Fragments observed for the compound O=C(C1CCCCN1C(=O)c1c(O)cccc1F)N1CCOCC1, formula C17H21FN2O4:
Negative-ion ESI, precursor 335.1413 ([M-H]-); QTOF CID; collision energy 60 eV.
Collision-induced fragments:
75.024 13
91.019 8
95.030 47
99.024 13
110.018 19
111.025 31
117.035 11
118.043 16
128.073 9
150.036 12
172.041 67
173.048 53
175.043 24
182.061 11
200.072 100
202.068 39
Ion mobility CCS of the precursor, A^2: 174.1
